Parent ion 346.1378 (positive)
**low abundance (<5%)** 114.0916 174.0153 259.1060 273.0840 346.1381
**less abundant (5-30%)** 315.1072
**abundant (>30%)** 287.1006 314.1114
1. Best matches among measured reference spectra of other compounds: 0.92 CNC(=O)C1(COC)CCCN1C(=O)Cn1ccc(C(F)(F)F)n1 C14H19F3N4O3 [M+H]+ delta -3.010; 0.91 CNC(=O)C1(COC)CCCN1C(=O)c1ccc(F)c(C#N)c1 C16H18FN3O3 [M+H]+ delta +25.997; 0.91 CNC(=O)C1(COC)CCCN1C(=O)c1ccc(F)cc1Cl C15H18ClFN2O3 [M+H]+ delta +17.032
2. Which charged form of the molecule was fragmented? [M+H]+
3. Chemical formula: C15H18F3N3O3
4. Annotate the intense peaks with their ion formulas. 314.1114 C14H15F3N3O2+, 287.1006 C13H14F3N2O2+, 114.0916 C6H12NO+
5. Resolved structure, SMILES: CNC(=O)C1(COC)CCCN1C(=O)c1ncccc1C(F)(F)F
6. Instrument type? Bruker timsTOF Pro 2
7. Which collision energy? 20 eV
8. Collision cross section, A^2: 169.0
